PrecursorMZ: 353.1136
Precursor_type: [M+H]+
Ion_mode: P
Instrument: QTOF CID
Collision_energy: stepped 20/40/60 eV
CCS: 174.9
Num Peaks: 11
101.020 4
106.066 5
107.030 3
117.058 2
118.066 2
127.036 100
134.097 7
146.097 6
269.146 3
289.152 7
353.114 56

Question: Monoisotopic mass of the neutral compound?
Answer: 352.1057
Question: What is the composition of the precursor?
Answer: C17H19F2N2O2S+
Question: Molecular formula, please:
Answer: C17H18F2N2O2S
Question: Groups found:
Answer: sulfonamide; benzene ring; pyridine; aryl fluoride
Question: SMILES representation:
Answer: O=S(=O)(Cc1ccc(F)cc1F)NCC1(c2ccccn2)CCC1
